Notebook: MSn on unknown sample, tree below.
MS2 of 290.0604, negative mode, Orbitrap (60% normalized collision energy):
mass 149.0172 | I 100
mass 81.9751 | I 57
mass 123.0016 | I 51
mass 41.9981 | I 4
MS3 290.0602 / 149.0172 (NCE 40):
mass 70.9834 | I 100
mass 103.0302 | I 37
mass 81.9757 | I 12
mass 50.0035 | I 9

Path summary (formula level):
C13H12N3O3S-, minus C6H7NO3 gives C7H5N2S-
What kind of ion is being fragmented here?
[M-H]-
What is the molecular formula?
C13H13N3O3S
Molecular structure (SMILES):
Cc1nsc2ncc(C(=O)N3CCC(C(=O)O)C3)cc12
Identify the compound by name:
1-{3-methyl-[1,2]thiazolo[5,4-b]pyridine-5-carbonyl}pyrrolidine-3-carboxylic acid
